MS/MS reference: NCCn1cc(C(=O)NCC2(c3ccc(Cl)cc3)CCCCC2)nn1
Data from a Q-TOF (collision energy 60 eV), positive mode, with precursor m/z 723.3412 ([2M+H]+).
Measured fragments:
95.086 (11, C7H11+), 111.056 (100), 125.016 (44, C7H6Cl+), 139.031 (13, C8H8Cl+), 156.088 (11, C5H10N5O+), 263.130 (9), 291.125 (12)
